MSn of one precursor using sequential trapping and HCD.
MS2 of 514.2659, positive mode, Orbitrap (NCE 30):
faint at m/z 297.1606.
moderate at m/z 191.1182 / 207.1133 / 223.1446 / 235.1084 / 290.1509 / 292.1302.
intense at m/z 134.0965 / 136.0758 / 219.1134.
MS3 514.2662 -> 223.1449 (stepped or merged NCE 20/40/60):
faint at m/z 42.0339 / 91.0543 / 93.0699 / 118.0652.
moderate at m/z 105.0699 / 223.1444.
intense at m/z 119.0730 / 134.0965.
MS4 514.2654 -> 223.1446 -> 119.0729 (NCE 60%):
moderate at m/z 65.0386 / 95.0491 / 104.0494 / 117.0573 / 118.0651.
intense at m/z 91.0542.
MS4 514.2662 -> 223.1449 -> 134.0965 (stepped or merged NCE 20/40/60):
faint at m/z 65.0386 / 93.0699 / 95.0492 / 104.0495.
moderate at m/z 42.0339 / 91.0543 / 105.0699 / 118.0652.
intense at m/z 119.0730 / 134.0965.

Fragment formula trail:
C26H36N5O6+ -(C14H17N3O4)-> C12H19N2O2+ -(C4H10NO2)-> C8H9N+
C26H36N5O6+ -(C14H17N3O4)-> C12H19N2O2+ -(C3H7NO2)-> C9H12N+
Q: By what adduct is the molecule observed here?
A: [M+H]+
Q: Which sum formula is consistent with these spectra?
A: C26H35N5O6
Q: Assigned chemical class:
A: Carboxylic acids and derivatives / Amino acids, peptides, and analogues
Q: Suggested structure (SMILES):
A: CC(NC(=O)C(N)Cc1ccc(O)cc1)C(=O)NCC(=O)N(C)C(Cc1ccccc1)C(=O)NCCO
Q: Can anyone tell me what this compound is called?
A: DAMGO
